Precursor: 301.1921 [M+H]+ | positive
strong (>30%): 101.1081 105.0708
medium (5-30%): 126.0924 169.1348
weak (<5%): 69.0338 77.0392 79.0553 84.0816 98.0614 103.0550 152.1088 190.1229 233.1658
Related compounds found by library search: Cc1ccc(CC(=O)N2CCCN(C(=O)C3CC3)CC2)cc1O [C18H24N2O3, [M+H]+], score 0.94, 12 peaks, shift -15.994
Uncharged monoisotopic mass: 300.1838
Empirical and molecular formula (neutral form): C18H24N2O2
Identify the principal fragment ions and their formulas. 126.0924 C7H12NO+; 105.0708 C8H9+; 101.1081 C5H13N2+
Are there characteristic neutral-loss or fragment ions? 77.0392 = phenyl
Structural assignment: CC(C(=O)N1CCCN(C(=O)C2CC2)CC1)c1ccccc1
Which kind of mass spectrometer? Bruker timsTOF Pro 2
Collision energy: 40 eV
Collision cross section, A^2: 165.7
